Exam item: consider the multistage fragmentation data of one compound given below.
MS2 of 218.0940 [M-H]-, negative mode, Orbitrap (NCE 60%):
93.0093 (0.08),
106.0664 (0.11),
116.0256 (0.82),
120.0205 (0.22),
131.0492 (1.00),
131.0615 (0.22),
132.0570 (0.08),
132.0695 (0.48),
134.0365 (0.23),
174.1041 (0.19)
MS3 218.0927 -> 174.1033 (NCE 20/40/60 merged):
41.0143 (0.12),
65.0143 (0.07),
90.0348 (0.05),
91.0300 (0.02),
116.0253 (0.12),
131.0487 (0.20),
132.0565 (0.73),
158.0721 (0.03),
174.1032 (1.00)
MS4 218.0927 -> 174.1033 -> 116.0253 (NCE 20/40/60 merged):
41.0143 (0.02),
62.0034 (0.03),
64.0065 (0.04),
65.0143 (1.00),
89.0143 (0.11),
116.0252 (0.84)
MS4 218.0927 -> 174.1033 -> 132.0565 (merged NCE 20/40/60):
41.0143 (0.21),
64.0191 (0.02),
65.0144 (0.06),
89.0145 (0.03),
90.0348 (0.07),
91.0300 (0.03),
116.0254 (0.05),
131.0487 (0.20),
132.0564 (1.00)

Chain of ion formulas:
C11H12N3O2- -(CO2)-> C10H12N3- -(C4H10)-> C6H2N3-
C11H12N3O2- -(CO2)-> C10H12N3- -(C3H6)-> C7H6N3-
- Based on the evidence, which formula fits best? C11H13N3O2
- SMILES: Cc1cc(C(=O)O)c2cnn(C(C)C)c2n1
